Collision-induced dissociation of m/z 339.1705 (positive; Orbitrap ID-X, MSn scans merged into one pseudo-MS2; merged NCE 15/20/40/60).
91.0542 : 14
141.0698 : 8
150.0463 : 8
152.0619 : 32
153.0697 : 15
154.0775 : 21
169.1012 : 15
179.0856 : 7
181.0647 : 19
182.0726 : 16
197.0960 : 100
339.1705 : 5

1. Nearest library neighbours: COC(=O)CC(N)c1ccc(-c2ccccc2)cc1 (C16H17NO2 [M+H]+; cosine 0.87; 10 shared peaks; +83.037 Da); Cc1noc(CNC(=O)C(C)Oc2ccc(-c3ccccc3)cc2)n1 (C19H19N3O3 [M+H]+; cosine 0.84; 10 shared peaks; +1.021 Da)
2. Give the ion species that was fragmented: [M+H]+
3. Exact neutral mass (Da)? 338.1630
4. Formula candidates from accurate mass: C20H22N2O3 (+0.5 ppm), C13H22N8OS (-1.5 ppm), C16H26F3O2P (+2.9 ppm), C15H31ClN2S2 (+4.5 ppm), C19H27ClO3 (-4.9 ppm); 23 CHNOPSFCl formulas within 5 ppm
5. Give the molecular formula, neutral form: C20H22N2O3
6. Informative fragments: 91.0542 = benzyl/tropylium
7. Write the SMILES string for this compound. Cc1ccc(Oc2ccccc2CNC(=O)C2CCNC(=O)C2)cc1
